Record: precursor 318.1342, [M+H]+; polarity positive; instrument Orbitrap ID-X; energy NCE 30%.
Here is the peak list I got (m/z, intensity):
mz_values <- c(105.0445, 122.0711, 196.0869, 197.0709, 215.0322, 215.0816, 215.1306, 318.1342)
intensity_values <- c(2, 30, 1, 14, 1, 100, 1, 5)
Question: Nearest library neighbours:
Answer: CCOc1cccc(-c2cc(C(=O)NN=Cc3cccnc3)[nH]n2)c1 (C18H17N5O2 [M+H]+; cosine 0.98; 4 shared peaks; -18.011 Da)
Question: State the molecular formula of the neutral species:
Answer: C18H15N5O
Question: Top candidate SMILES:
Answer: c12n[nH]c(C(=O)NN=Cc3cccnc3)c1CCc1ccccc1-2
